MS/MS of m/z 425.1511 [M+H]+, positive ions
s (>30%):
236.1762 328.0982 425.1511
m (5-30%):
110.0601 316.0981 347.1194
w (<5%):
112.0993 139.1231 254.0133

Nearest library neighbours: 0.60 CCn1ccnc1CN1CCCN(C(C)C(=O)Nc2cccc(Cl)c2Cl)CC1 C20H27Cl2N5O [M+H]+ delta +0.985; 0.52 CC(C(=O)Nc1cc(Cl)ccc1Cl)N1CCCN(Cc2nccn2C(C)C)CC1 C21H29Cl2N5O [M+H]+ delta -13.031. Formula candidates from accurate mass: C20H26Cl2N4O2 (+1.3 ppm), C13H19F3N8O5 (+1.8 ppm), C12H24ClF3N6O5 (-2.5 ppm), C11H30ClN6O5PS (+3.2 ppm); 105 CHNOPSFCl formulas within 5 ppm. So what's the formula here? C20H26Cl2N4O2. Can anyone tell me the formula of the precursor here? C20H27Cl2N4O2+. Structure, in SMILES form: Cc1nc(CN2CCCN(C(C)C(=O)Nc3cccc(Cl)c3Cl)CC2)oc1C. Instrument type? Orbitrap ID-X. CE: NCE 20.
